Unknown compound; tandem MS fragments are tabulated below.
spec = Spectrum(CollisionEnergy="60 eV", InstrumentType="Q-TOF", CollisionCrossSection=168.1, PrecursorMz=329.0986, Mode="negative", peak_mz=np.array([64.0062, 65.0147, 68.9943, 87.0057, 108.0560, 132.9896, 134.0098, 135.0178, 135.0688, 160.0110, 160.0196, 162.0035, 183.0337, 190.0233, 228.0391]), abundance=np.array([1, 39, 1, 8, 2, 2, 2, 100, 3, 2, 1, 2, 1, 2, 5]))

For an [M-H]- ion, the uncharged species has mass 329.0986 + 1.0073 = 330.1059 Da.
formula_candidates=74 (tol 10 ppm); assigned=C12H13F3N6O2; error=+2.0 ppm; rdbe=8
My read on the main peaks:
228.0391 C9H5F3N3O-, loss of C3H7N3O
135.0178 C4H2F3N2-, loss of C8H10N4O2
65.0147 C3HN2-, loss of C9H11F3N4O2
Which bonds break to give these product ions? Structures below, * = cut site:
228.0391 *C1CN(C(=O)c2cc(C(F)(F)F)n[nH]2)CC1*
135.0178 *c1cc(C(F)(F)F)n[nH]1
65.0147 *c1cc(*)[nH]n1
The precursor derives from 4-[(3S,4S)-4-methoxy-1-[3-(trifluoromethyl)-1H-pyrazole-5-carbonyl]pyrrolidin-3-yl]-1H-1,2,3-triazole (C12H13F3N6O2), SMILES COC1CN(C(=O)c2cc(C(F)(F)F)n[nH]2)CC1c1c[nH]nn1.
